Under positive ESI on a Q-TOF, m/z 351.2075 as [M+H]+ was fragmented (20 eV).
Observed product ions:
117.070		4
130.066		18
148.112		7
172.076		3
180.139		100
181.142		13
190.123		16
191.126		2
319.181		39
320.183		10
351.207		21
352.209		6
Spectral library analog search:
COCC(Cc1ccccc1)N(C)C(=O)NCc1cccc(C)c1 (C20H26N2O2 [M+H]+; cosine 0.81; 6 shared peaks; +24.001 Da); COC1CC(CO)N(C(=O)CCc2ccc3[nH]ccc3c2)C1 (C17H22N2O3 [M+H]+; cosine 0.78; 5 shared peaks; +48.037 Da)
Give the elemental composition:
C22H26N2O2
What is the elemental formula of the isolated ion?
C22H27N2O2+
What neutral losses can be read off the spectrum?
CH4O (methanol) to 319.181
Structure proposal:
COCC(Cc1ccccc1)N(C)C(=O)CCc1c[nH]c2ccccc12
